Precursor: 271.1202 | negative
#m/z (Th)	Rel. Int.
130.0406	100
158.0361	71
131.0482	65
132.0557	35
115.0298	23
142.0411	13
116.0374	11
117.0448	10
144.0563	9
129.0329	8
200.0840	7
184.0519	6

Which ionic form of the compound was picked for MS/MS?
[M-H]-
Which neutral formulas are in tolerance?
C6H18ClFN8O (-0.5 ppm), C14H16N4O2 (+0.6 ppm), C11H20ClF3N2 (+2.8 ppm), C11H17FN4O3 (-3.6 ppm); 21 CHNOPSFCl formulas within 10 ppm
Provide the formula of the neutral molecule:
C14H16N4O2
Top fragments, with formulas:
158.0361 C8H4N3O-, 132.0557 C7H6N3-, 130.0406 C7H4N3-
Unsaturation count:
9
Which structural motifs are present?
amide; lactam; pyridine
Structure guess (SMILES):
CC1(C(=O)Nc2cc3cc[nH]c3cn2)CCC(=O)NC1
Instrument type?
Bruker timsTOF Pro 2
Which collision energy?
60 eV
CCS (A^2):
166.2
